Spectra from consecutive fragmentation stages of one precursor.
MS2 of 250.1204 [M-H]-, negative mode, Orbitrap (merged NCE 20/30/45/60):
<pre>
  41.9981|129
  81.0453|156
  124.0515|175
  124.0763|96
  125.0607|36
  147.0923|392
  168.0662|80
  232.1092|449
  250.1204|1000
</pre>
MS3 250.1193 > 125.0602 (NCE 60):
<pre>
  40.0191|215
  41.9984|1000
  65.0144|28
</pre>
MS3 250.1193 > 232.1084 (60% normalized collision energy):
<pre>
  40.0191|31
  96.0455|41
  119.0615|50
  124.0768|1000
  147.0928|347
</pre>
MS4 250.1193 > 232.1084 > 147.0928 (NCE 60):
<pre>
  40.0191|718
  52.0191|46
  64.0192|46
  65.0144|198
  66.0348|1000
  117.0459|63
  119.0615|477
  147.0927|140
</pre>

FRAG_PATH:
C12H16N3O3- -(C5H7N3O)-> C7H9O2-
C12H16N3O3- -(H2O)-> C12H14N3O2-
Anyone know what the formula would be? C12H17N3O3. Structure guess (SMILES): Cc1cc(C(=O)NC2CCC(C(=O)O)CC2)n[nH]1.
